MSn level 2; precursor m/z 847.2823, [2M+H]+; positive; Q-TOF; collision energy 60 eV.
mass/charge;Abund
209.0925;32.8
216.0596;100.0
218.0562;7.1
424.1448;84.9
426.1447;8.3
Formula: C21H21N5O3S
Fragments: 216.0596 C11H10N3S+
Smiles: O=C(CCN1C(=O)NC2(CCCC2)C1=O)Nc1ccc(-c2cn3ccsc3n2)cc1
